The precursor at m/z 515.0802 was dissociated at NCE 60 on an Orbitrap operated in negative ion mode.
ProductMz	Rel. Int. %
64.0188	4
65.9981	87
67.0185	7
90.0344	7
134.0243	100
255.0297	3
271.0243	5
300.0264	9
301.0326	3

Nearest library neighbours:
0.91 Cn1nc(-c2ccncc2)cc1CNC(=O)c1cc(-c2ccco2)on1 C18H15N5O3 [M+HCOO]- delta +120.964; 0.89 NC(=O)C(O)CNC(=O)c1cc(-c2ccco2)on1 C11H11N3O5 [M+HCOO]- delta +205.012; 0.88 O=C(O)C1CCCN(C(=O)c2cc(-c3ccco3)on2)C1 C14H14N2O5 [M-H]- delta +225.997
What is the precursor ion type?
[M+HCOO]-
Formulas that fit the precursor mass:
C22H19ClN4O4S (+0.9 ppm), C20H12F6N4O3 (+1.4 ppm), C18H24ClFO9S (+1.4 ppm), C20H18N6O4S2 (-2.3 ppm); 226 CHNOPSFCl formulas within 5 ppm
Formula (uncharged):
C20H12F6N4O3
Write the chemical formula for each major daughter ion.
134.0243 C7H4NO2-, 90.0344 C6H4N-, 65.9981 C3NO-
What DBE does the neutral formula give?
14
Propose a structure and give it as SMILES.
O=C(Nc1cnn(Cc2ccc(C(F)(F)F)cc2C(F)(F)F)c1)c1cc(-c2ccco2)on1
State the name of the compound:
Ceapin-A7
